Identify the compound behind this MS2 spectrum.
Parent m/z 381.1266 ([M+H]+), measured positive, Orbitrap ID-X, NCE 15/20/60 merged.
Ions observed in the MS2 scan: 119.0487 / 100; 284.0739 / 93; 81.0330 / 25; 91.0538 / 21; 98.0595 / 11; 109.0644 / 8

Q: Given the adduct [M+H]+, what is the neutral mass? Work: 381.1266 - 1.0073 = 380.1193 Da.
5 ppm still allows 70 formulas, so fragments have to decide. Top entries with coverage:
C13H16N8O6 +0.1 ppm, 100%
C21H20N2O3S -0.4 ppm, 100%
C15H19F3N2O6 -0.5 ppm, 100%
Fragment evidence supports C21H20N2O3S and C13H16N8O6 equally; accepted formula C21H20N2O3S at -0.4 ppm with RDBE 13.
Annotated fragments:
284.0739 C16H14NO2S+, loss of C5H7NO
119.0487 C8H7O+, loss of C13H14N2O2S
98.0595 C5H8NO+, loss of C16H13NO2S
91.0538 C7H7+, loss of C14H14N2O3S
81.0330 C5H5O+, loss of C16H16N2O2S
Compound: N-(2-furylmethyl)-2-[(2-methylbenzoyl)amino]-5,6-dihydro-4H-cyclopenta[b]thiophene-3-carboxamide. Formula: C21H20N2O3S. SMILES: Cc1ccccc1C(=O)Nc1sc2c(c1C(=O)NCc1ccco1)CCC2.
